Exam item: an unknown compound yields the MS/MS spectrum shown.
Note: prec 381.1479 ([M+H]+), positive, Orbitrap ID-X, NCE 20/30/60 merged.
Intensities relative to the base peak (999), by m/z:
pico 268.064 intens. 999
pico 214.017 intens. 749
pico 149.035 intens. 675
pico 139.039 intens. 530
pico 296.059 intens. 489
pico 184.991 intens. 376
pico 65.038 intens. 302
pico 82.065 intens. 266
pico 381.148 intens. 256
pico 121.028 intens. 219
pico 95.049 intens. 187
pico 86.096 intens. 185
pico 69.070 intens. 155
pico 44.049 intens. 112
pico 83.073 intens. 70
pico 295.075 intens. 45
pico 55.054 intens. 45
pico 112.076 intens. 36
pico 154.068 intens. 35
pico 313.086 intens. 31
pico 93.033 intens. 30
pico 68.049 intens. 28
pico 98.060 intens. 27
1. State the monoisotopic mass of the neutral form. 380.1406
2. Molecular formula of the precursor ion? C18H25N2O5S+
3. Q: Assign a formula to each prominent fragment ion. 296.059 C13H14NO5S+; 268.064 C12H14NO4S+; 214.017 C8H8NO4S+
4. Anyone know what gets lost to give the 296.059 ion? C5H11N
5. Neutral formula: C18H24N2O5S
6. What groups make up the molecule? carboxylic acid, amide, sulfonamide, benzene ring, piperidine
7. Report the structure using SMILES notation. C=CCC(C)NC(=O)C1CCN(S(=O)(=O)c2ccc(C(=O)O)cc2)CC1
